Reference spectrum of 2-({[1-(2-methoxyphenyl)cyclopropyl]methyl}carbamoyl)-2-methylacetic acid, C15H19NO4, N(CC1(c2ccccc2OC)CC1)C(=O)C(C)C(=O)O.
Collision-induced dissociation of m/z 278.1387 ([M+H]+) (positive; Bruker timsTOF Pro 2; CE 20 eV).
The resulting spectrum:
strong (>30%): 161.097 [C11H13O+] 178.123 [C11H16NO+]
medium (5-30%): 204.103 [C12H14NO2+] 260.128 [C15H18NO3+] 278.139 [C15H20NO4+]
weak (<5%): 91.055 [C7H7+] 101.024 [C4H5O3+] 118.051 [C4H8NO3+] 119.050 [C8H7O+] 121.066 [C8H9O+]
